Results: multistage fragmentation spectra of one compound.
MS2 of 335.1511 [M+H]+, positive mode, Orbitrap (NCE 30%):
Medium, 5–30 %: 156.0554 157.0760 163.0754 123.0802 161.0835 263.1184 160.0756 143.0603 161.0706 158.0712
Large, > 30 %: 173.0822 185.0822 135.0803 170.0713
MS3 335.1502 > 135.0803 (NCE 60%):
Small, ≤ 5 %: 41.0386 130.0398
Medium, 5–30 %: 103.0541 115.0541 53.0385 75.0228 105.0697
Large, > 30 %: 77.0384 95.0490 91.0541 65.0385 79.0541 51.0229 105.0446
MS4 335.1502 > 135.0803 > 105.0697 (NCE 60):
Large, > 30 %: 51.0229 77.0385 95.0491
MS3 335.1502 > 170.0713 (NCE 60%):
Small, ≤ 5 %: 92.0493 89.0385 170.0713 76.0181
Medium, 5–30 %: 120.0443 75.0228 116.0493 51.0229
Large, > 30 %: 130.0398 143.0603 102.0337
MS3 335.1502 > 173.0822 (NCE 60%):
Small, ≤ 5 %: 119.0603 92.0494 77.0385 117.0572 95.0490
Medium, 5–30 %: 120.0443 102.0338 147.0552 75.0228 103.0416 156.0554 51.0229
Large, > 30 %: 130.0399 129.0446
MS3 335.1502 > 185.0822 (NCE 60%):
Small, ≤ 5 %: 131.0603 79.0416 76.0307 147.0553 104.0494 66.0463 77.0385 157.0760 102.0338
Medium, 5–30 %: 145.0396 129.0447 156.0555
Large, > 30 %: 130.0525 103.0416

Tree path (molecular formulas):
C19H19N4O2+ -(C10H8N4O)-> C9H11O+ -(CH2O)-> C8H9+
C19H19N4O2+ -(C10H10O2)-> C9H9N4+
C19H19N4O2+ -(C9H10O2)-> C10H9N4+
So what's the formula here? C19H18N4O2. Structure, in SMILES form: Cc1cc(C)cc(OCC(=O)NN=Cc2cnc3ccccc3n2)c1.
